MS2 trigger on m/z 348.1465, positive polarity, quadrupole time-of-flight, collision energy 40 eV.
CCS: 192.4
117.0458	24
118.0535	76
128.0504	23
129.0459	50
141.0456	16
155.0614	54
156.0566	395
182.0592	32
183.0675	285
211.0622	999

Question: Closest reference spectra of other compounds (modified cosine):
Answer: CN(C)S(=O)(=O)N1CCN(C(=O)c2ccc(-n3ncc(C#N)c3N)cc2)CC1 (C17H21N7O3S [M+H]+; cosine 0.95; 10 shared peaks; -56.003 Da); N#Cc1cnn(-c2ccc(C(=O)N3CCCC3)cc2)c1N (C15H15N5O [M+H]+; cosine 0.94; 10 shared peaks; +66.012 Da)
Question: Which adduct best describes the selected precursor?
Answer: [M+H]+
Question: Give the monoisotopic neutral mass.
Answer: 347.1382
Question: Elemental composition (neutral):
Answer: C19H17N5O2
Question: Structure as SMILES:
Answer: COc1ccc(C)cc1NC(=O)c1ccc(-n2ncc(C#N)c2N)cc1
